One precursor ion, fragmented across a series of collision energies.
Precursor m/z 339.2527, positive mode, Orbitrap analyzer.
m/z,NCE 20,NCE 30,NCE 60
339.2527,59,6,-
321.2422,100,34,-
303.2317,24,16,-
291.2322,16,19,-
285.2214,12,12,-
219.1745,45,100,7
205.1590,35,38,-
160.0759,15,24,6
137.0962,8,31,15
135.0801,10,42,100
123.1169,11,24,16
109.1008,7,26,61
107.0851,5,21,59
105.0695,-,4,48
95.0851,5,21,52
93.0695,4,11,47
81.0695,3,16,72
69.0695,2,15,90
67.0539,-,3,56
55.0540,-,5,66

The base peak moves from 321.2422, C20H33O3+, at the lowest energy to 135.0801, C9H11O+, at the highest.
adduct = [M+H]+
formula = C20H34O4
smiles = CC1=CC(=O)C2C(C)(C)CCCC2(C)C1CCC(C)(O)C(O)CO
